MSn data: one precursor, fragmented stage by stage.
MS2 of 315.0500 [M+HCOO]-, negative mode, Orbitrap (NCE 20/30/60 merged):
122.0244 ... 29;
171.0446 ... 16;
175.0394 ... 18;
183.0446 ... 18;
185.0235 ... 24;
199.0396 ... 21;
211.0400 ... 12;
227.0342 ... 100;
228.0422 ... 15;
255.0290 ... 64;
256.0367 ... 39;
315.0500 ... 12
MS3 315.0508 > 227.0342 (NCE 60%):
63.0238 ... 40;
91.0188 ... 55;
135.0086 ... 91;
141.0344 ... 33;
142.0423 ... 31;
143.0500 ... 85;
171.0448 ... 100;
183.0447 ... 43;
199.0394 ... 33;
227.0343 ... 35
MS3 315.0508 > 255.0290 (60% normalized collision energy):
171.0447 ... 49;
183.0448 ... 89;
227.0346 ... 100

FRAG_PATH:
C16H11O7- -(C3H4O3)-> C13H7O4-
C16H11O7- -(C2H4O2)-> C14H7O5-
FORMULA: C15H10O5
NP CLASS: Polyketides; Polycyclic aromatic polyketides
SMILES: Cc1cc(O)c2c(c1)C(=O)c1cc(O)cc(O)c1C2=O
NAME: emodin
REPORTED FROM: Senna alata, Cassia javanica, among others
